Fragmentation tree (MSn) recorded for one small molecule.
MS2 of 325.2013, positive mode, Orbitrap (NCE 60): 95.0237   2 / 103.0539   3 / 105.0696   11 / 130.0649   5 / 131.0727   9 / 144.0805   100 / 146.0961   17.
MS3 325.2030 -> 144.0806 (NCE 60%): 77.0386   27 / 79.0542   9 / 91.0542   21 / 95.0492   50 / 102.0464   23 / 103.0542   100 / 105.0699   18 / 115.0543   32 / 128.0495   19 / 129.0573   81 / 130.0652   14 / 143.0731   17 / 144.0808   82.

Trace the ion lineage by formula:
C19H25N4O+ -(C9H15N3O)-> C10H10N+
State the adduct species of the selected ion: [M+H]+. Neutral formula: C19H24N4O. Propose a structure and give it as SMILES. CN1Cc2ccccc2C(NC(=O)c2ccnn2C2CCCC2)C1.
